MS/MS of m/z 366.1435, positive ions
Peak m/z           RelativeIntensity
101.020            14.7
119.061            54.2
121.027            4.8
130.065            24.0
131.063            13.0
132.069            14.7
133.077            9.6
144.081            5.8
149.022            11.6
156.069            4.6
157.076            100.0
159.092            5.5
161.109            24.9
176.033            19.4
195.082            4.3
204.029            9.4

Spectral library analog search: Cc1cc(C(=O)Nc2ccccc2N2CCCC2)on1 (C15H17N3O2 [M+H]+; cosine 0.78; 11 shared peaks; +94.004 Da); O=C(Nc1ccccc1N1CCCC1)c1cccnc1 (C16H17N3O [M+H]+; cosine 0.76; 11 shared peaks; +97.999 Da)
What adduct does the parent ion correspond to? [M+H]+
What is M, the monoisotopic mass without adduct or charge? 365.1351
Possible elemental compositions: C14H28N3O2PS2 (+0.5 ppm), C18H18F3N3O2 (+3.0 ppm), C16H17F6N3 (+9.7 ppm); 88 CHNOPSFCl formulas within 10 ppm
State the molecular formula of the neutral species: C18H18F3N3O2
What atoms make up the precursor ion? C18H19F3N3O2+
Functional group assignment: amide; aniline nitrogen; benzene ring; pyridine; pyrrolidine; trifluoromethyl
Best-matching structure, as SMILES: O=C(Nc1ccccc1N1CCCC1)c1ccnc(OCC(F)(F)F)c1
Instrument: Bruker timsTOF Pro 2
Energy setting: 60 eV
CCS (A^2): 187.9
